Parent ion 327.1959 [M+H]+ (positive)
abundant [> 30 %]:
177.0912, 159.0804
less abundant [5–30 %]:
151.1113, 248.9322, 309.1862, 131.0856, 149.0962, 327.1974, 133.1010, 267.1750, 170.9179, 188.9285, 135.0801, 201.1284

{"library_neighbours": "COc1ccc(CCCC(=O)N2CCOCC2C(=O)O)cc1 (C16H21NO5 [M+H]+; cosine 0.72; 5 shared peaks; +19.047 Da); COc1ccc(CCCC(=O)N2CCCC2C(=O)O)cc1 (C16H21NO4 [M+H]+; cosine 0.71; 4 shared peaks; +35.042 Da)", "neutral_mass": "326.1882", "formula": "C21H26O3", "rdbe": "9", "class": "Retinoids", "groups": "carboxylic acid, methoxy, benzene ring", "smiles": "COc1cc(C)c(C=CC(C)=CC=CC(C)=CC(=O)O)c(C)c1C", "name": "Acitretin", "instrument": "Orbitrap ID-X", "collision_energy": "15% (normalized)"}
